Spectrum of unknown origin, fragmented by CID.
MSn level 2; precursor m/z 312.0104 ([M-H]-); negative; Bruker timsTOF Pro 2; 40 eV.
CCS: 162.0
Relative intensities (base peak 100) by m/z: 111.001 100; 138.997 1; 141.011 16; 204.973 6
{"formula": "C13H12ClNO4S", "smiles": "COc1ccc(Cl)cc1S(=O)(=O)Nc1ccccc1O"}
